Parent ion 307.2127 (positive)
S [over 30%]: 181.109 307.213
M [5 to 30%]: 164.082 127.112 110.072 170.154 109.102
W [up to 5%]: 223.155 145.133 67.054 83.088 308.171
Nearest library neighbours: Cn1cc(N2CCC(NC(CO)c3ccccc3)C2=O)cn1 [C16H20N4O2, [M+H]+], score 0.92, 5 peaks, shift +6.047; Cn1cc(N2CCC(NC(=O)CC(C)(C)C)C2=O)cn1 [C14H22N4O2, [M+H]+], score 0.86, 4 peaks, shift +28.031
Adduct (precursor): [M+H]+
Proposed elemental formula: C16H26N4O2
Annotated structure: n1(C)cc(N2CCC(NC(C)CC3CCOCC3)C2=O)cn1
Which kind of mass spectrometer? Bruker timsTOF Pro 2
CE: 20 eV
Collision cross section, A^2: 179.1
